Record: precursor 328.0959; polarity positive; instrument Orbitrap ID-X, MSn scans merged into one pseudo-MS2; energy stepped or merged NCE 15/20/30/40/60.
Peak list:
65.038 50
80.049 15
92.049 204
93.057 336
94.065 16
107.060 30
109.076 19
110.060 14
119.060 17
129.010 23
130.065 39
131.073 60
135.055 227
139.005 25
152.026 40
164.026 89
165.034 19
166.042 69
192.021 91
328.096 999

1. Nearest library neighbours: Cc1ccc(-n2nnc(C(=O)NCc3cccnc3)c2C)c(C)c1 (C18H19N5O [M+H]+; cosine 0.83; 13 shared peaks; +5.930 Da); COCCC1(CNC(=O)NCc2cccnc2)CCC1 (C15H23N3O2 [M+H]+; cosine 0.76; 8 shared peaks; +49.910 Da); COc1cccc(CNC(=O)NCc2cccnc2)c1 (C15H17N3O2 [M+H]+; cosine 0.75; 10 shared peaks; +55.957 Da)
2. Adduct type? [M+H]+
3. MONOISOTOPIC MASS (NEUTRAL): 327.0887
4. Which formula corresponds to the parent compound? C16H14ClN5O
5. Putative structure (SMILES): Cc1c(C(=O)NCc2cccnc2)nnn1-c1cccc(Cl)c1
